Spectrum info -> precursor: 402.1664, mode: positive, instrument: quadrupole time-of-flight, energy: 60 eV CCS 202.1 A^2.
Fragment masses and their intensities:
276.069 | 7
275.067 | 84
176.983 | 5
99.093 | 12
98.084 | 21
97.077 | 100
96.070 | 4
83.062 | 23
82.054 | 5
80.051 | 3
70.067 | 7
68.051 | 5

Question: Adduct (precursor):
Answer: [M+H]+
Question: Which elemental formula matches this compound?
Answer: C18H25F2N3O3S
Question: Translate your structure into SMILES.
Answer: O=C(CN1CCN(S(=O)(=O)c2cc(F)ccc2F)CC1)NC1CCCCC1
Question: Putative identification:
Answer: N-cyclohexyl-2-[4-(2,5-difluorobenzenesulfonyl)piperazin-1-yl]acetamide
